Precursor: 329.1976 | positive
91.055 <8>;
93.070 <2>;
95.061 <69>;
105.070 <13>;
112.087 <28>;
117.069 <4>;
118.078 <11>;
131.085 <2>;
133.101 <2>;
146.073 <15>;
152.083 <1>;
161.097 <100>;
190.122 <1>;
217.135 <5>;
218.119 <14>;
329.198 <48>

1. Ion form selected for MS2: [M+H]+
2. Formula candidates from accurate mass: C18H24N4O2 (+1.2 ppm), C18H32OS2 (+2.6 ppm), C14H30ClFN2O3 (-7.8 ppm), C14H20N10 (+9.4 ppm); 31 CHNOPSFCl formulas within 10 ppm
3. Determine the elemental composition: C18H24N4O2
4. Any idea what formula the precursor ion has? C18H25N4O2+
5. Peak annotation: 161.097 C11H13O+, 112.087 C5H10N3+, 95.061 C5H7N2+
6. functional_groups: amide, benzene ring, imidazole
7. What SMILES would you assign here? N(CC(=O)NC(C)c1ncc[nH]1)C(=O)c1ccc(C(C)(C)C)cc1
8. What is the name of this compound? 2-[(4-tert-butylphenyl)formamido]-N-[(1R)-1-(1H-imidazol-2-yl)ethyl]acetamide
9. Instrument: Bruker timsTOF Pro 2
10. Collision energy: 20/40/60 eV combined
11. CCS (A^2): 189.0
